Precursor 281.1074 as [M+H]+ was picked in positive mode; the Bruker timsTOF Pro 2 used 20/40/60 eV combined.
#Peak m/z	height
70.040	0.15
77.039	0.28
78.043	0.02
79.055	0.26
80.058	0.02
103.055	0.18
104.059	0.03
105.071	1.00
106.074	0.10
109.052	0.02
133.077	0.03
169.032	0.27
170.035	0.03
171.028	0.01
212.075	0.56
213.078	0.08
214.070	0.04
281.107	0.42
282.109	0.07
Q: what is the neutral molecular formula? C12H16N4O2S
Give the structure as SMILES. Cc1ccc(S(=O)(=O)NCCn2cncn2)cc1C
So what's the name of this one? 3,4-dimethyl-N-[2-(1H-1,2,4-triazol-1-yl)ethyl]benzene-1-sulfonamide
